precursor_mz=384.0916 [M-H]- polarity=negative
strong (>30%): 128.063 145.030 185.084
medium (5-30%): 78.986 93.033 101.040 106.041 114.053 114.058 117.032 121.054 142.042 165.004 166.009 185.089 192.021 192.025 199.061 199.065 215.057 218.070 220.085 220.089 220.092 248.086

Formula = C20H19NO5S
Rdbe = 12
Smiles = CC(c1ccc(S(C)(=O)=O)cc1)N(C)C(=O)c1cc(=O)c2ccccc2o1
Instrument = Bruker timsTOF Pro 2
Collision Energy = 60 eV
Ccs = 182.7
